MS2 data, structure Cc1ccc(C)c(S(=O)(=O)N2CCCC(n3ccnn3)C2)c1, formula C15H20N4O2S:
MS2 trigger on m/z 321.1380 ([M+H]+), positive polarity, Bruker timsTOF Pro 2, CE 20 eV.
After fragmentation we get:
- S (>30%): 252.1064 [C13H18NO2S+]
- M (5-30%): 105.0709 [C8H9+] / 169.0332 [C8H9O2S+] / 198.0595 [C9H12NO2S+] / 321.1391 [C15H21N4O2S+]
CCS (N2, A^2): 173.6
